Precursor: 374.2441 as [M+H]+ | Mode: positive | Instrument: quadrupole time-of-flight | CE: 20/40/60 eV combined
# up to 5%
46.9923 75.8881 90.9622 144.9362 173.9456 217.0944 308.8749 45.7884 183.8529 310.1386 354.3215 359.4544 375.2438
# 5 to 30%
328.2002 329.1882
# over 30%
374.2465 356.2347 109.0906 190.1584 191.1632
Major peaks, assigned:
356.2347 C21H30N3O2+, 329.1882 C19H25N2O3+, 109.0906 C7H11N+
Which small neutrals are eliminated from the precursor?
H2O (water) to 356.2347, C2H7N (dimethylamine or ethylamine) to 329.1882
Empirical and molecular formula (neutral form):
C21H31N3O3
Compute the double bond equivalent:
8
Which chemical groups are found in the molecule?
amide; tertiary amine; furan
Elucidated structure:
CC(=O)NC12CC3CC(C1)CC(C(=O)NCC(c1ccco1)N(C)C)(C3)C2
